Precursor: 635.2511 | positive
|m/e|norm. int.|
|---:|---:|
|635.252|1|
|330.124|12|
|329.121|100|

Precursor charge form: [2M+Na]+
Formula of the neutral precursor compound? C12H17F3N4O2
Precursor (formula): C24H34F6N8NaO4+
Instrument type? Bruker timsTOF Pro 2
Which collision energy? 20 eV
CCS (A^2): 235.7
